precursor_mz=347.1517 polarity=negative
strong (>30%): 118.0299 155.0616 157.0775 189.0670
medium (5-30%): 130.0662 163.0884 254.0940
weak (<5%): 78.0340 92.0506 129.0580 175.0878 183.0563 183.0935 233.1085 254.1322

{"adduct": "[M-H]-", "candidate_formulas": "C12H22ClFN8O (+0.2 ppm), C20H20N4O2 (+1.0 ppm), C13H25FN6S2 (+6.8 ppm), C11H23F3N4O5 (-8.8 ppm), C10H23F3N6O2S (+9.9 ppm); 62 CHNOPSFCl formulas within 10 ppm", "formula": "C20H20N4O2", "fragments": "189.0670 C10H9N2O2-, 157.0775 C10H9N2-, 155.0616 C10H7N2-, 130.0662 C9H8N-, 118.0299 C7H4NO-", "rdbe": "13", "smiles": "CCNC(=O)c1cccc(NC(=O)c2cccn2Cc2cccnc2)c1", "instrument": "Bruker timsTOF Pro 2", "collision_energy": "40 eV", "ccs": "190.8"}
